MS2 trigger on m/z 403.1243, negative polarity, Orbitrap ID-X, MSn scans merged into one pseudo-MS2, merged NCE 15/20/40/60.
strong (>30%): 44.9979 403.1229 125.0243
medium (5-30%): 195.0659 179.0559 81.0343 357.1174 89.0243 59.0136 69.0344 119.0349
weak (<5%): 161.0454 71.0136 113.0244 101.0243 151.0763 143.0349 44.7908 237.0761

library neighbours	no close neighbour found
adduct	[M+HCOO]-
formula	C16H22O9
diagnostic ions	59.0136 = acetate or sugar cross-ring ion
class	Carbohydrates and carbohydrate conjugates
np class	Terpenoids; Monoterpenoids
smiles	O(C1OC(CO)C(O)C(O)C1O)C1OC=C2C(=O)OCCC2C1C=C
name	Sweroside
reported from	Swertia japonica, Lonicera japonica, Gentiana lutea, Swertia punicea and 72 more
